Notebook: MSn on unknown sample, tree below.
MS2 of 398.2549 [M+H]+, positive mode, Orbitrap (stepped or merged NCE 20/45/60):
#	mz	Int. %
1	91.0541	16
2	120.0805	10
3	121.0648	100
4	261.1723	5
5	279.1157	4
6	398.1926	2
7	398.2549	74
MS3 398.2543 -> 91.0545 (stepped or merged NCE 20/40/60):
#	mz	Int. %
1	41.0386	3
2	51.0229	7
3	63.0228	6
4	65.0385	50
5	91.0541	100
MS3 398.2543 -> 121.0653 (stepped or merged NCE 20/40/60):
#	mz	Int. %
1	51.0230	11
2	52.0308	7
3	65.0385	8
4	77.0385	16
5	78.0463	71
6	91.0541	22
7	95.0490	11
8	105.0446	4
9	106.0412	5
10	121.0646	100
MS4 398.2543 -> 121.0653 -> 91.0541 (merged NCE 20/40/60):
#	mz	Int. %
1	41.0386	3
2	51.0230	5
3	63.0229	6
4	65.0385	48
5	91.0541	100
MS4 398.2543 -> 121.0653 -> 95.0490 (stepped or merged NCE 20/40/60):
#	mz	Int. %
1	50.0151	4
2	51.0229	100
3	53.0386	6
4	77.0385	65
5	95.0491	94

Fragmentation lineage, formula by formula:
C22H32N5O2+ -(C15H25N5O2)-> C7H7+
C22H32N5O2+ -(C14H23N5O)-> C8H9O+ -(CH2O)-> C7H7+
C22H32N5O2+ -(C14H23N5O)-> C8H9O+ -(C2H2)-> C6H7O+
1. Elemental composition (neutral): C22H31N5O2
2. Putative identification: 3-{1-[6-(ETHYLAMINO)PYRIMIDIN-4-YL]PIPERIDIN-4-YL}-N-[(4-METHOXYPHENYL)METHYL]PROPANAMIDE
3. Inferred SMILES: CCNc1cc(N2CCC(CCC(=O)NCc3ccc(OC)cc3)CC2)ncn1
